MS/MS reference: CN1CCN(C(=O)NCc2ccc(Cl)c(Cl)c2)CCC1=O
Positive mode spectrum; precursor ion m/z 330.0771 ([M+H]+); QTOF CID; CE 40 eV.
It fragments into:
{{100.0765, 100} C5H10NO+,{158.9769, 74} C7H5Cl2+,{113.0716, 62} C5H9N2O+,{87.0925, 17} C4H11N2+,{129.1033, 15} C6H13N2O+,{111.0922, 6} C6H11N2+,{85.0771, 5} C4H9N2+,{112.0768, 5} C6H10NO+,{101.0717, 4} C4H9N2O+,{123.0004, 3} C7H4Cl+}
